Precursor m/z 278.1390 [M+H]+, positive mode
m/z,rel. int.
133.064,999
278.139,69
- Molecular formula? C15H19NO4
- What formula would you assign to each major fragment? 133.064 C9H9O+
- In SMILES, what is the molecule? CCc1ccccc1C(=O)N1CCC(OC)(C(=O)O)C1
- Instrument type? Orbitrap ID-X
- Energy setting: NCE 20
